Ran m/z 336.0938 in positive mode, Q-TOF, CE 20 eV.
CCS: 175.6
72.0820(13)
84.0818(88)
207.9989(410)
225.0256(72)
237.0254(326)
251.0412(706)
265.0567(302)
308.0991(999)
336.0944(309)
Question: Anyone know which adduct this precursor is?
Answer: [M+H]+
Question: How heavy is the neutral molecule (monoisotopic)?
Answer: 335.0859
Question: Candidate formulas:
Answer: C11H21ClF2NO4P (+0.1 ppm), C16H18ClN3OS (+1.8 ppm), C15H18N3O2PS (+2.4 ppm), C19H14FN3S (-8.1 ppm), C9H19ClFN3O7 (-9.0 ppm); 80 CHNOPSFCl formulas within 10 ppm
Question: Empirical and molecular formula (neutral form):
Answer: C16H18ClN3OS
Question: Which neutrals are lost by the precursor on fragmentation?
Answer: CO (carbon monoxide) to 308.0991
Question: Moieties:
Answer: lactam; tertiary amine; benzene ring; thiazole; aryl chloride
Question: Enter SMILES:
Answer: CC1C(=O)NCCCN1Cc1csc(-c2ccc(Cl)cc2)n1
